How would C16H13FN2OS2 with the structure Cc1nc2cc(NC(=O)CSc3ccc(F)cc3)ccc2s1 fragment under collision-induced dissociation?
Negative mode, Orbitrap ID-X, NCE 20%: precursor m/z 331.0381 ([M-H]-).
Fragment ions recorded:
m/z: 127.0016 141.0172 163.0327 166.9963 179.9938 189.0119 194.0095 219.9887 331.0371
rel_int: 21 41 7 54 3 12 7 3 100
ann: [C6H4FS-] [C7H6FS-] [C8H7N2S-] - - [C9H5N2OS-] - [C10H6NOS2-] [C16H12FN2OS2-]
